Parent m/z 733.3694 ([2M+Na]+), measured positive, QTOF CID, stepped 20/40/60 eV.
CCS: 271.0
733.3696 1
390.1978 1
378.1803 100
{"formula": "C20H25N3O3"}
